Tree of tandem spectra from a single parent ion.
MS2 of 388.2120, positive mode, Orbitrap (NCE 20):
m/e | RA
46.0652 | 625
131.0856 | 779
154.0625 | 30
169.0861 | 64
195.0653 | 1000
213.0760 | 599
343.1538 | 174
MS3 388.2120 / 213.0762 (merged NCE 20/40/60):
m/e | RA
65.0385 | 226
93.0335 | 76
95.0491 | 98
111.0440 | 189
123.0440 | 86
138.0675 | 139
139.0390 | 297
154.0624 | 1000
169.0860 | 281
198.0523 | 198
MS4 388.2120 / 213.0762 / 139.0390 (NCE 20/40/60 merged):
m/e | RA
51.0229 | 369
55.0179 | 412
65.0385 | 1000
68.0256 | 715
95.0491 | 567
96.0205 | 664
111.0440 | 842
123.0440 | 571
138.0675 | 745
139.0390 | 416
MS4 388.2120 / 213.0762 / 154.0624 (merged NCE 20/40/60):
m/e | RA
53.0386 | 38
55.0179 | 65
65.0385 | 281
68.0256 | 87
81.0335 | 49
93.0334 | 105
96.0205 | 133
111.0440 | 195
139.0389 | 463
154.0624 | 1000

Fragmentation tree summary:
C22H30NO5+, minus C12H17N gives C10H13O5+, minus C2H3O2 gives C8H10O3+
- Adduct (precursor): [M+H]+
- Which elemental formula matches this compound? C22H29NO5
- What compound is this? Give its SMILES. CCC(COC(=O)c1cc(OC)c(OC)c(OC)c1)(c1ccccc1)N(C)C
- What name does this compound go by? 2-(dimethylamino)-2-phenylbutyl 3,4,5-trimethoxybenzoate
